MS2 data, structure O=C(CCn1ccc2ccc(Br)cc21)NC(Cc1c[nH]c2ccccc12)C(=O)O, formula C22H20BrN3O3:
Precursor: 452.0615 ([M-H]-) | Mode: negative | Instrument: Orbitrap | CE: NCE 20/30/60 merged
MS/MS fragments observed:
41.9980; 2 = CNO- / 70.0292; 9 = C3H4NO- / 78.9182; 43 = Br- / 84.0447; 4 = C4H6NO- / 116.0499; 7 = C8H6N-
128.0343; 23 = C5H6NO3- / 130.0654; 2 = C9H8N- / 193.9598; 77 = C8H5BrN- / 195.0916; 2 = C13H11N2- / 203.0811; 6 = C11H11N2O2-
213.1017; 10 = C13H13N2O- / 257.0912; 100 = C14H13N2O3-
